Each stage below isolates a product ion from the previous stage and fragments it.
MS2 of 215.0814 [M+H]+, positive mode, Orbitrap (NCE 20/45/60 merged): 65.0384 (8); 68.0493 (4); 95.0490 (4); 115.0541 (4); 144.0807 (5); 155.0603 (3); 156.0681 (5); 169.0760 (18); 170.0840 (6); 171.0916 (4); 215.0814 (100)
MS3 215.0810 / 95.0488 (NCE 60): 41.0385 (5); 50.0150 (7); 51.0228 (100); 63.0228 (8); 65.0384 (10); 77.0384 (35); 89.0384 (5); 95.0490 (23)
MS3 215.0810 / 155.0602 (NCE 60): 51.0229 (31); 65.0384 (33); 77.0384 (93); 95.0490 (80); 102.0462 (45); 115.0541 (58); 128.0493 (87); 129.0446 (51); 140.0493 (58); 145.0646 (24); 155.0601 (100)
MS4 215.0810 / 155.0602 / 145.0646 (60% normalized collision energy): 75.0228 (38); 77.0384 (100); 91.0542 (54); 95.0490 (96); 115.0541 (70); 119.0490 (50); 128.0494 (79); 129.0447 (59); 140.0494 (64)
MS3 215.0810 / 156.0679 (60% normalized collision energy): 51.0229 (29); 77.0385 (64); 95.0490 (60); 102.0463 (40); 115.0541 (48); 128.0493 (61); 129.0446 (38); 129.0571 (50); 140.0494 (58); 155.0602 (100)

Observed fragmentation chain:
C12H11N2O2+, minus C6H4N2O gives C6H7O+
C12H11N2O2+, minus C2H4O2 gives C10H7N2+
C12H11N2O2+, minus C2H3O2 gives C10H8N2+
1. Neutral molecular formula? C12H10N2O2
2. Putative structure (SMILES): Cc1ccc(-c2ccc(C(=O)O)cc2)nn1
3. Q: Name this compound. 4-(6-METHYLPYRIDAZIN-3-YL)BENZOIC ACID
